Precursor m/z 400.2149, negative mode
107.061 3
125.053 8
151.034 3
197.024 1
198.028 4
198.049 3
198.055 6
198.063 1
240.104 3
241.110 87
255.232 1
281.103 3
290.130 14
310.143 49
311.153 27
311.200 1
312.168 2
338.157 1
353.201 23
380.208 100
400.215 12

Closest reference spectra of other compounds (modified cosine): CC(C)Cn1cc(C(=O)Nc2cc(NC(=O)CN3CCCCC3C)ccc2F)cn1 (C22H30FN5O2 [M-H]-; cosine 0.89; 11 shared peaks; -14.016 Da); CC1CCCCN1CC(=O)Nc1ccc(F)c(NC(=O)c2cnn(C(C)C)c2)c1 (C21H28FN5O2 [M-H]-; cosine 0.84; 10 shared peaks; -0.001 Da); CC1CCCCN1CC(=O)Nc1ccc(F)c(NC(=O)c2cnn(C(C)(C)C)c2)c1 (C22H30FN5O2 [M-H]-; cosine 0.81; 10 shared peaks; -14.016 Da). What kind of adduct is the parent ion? [M-H]-. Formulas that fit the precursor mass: C21H28FN5O2 (-1.3 ppm), C15H35N3O7S (+6.5 ppm), C21H31N5OS (-6.9 ppm); 58 CHNOPSFCl formulas within 10 ppm. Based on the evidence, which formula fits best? C21H28FN5O2. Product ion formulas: 380.208 C21H26N5O2-; 353.201 C20H25N4O2-; 311.153 C17H19N4O2-; 310.143 C17H18N4O2-; 281.103 C15H13N4O2-; 241.110 C13H13N4O-; 125.053 C6H6FN2-. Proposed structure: CCCn1cc(C(=O)Nc2cc(NC(=O)CN3CCCCC3C)ccc2F)cn1. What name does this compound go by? N-{2-fluoro-5-[2-(2-methylpiperidin-1-yl)acetamido]phenyl}-1-propyl-1H-pyrazole-4-carboxamide. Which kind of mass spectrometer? Bruker timsTOF Pro 2. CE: 40 eV. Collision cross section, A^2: 195.5.
